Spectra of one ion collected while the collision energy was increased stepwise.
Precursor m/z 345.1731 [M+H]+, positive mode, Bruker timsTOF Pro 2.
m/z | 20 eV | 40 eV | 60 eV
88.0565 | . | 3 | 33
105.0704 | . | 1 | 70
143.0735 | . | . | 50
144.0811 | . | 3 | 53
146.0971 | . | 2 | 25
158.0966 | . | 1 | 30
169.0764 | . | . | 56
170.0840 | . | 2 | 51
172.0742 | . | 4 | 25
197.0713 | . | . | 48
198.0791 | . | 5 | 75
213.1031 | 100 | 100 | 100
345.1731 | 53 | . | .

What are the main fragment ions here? 105.0704 C8H9+; 88.0565 C4H7FN+
So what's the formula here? C18H21FN4O2
Structural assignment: Cc1ccc(C)c(-n2ncc(C(=O)N3CC(F)CC3C(N)=O)c2C)c1
